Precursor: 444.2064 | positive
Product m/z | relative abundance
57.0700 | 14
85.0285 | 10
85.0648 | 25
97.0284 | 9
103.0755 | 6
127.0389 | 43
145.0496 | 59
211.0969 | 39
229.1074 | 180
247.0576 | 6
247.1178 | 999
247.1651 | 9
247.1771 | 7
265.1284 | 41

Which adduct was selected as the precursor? [M+NH4]+. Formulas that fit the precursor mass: C30H22N2O (-1.5 ppm), C15H20F6N8 (+2.5 ppm), C17H30O12 (-2.7 ppm), C11H29ClF2N8O3S (-3.3 ppm), C15H29ClFN6O3P (+3.4 ppm); 83 CHNOPSFCl formulas within 5 ppm. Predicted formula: C17H30O12. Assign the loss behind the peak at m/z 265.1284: C6H13NO5. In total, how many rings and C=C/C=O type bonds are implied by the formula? 3. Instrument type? Orbitrap ID-X. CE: NCE 15%.
